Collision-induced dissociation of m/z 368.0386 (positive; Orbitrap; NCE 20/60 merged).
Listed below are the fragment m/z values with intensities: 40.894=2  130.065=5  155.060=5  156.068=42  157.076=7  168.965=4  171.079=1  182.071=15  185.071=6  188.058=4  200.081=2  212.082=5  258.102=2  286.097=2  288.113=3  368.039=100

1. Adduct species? [M+H]+
2. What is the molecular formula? C18H14BrN3O
3. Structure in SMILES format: O=C(NCc1ccccc1Br)c1ccc(-c2cccnc2)nc1
4. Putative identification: N-[(2-BROMOPHENYL)METHYL]-[2,3'-BIPYRIDINE]-5-CARBOXAMIDE
